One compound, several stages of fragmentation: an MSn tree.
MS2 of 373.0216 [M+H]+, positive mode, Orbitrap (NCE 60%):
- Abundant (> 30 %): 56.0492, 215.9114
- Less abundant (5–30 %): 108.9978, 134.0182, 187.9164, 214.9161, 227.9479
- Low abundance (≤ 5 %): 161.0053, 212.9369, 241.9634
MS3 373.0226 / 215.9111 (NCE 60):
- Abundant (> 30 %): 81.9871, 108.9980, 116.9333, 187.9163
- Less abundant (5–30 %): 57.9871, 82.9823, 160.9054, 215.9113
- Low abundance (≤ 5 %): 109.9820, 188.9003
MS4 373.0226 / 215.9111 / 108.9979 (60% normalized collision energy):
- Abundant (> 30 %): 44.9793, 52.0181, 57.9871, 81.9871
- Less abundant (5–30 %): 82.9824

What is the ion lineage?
C14H18BrN2O3S+, minus C8H15NO2 gives C6H3BrNOS+, minus CBrO gives C5H3NS+
{"formula": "C14H17BrN2O3S", "smiles": "CC1=C(C(=O)OC(C)C)C(c2ccc(Br)s2)NC(=O)N1C"}
